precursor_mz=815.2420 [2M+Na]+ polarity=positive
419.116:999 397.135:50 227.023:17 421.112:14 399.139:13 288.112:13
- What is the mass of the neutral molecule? 396.1268
- What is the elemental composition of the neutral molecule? C17H21FN4O4S
- Which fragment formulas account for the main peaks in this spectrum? 419.116 C17H21FN4NaO4S+
- Which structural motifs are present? amide; sulfonamide; benzene ring; piperidine; pyrazole; aryl fluoride
- Which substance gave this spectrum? 1-[1-(2-fluorophenyl)-4-hydroxy-1H-pyrazole-3-carbonyl]-N,N-dimethylpiperidine-3-sulfonamide
- Output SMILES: CN(C)S(=O)(=O)C1CCCN(C(=O)c2nn(-c3ccccc3F)cc2O)C1
- Instrument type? Bruker timsTOF Pro 2
- CE: 20/40/60 eV combined
- Collision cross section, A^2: 260.0
